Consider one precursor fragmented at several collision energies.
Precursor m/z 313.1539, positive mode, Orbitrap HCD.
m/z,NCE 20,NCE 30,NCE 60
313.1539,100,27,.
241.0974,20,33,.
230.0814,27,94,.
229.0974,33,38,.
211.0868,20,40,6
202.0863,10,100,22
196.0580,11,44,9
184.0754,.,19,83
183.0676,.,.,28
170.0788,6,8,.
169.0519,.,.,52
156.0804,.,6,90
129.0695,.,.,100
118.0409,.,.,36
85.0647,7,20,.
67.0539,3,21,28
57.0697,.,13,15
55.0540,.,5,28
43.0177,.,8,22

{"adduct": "[M+H]+", "fragments": "241.0974 C14H13N2O2+, 229.0974 C13H13N2O2+, 211.0868 C13H11N2O+, 184.0754 C12H10NO+, 183.0676 C12H9NO+, 169.0519 C11H7NO+, 156.0804 C11H10N+, 85.0647 C5H9O+", "formula": "C18H20N2O3", "smiles": "COc1ccccc1-c1ccc(C(=O)NC2CCOCC2)nc1"}
